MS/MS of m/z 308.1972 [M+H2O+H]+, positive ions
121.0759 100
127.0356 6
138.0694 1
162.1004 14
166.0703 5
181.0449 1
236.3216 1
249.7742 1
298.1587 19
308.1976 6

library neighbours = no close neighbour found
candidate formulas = C16H23N3O2 (+1.1 ppm), C9H23N9S (-1.2 ppm), C11H24ClN7 (+4.1 ppm), C15H28ClNO2 (-5.2 ppm), C11H23F4N3O (+5.6 ppm); 9 CHNOPSFCl formulas within 10 ppm
formula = C16H23N3O2
fragments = 121.0759 C7H9N2+
smiles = CC(=O)Nc1ccc(CN2CCCCC2(C)C(N)=O)cc1
instrument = Bruker timsTOF Pro 2
collision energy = 40 eV
ccs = 178.7
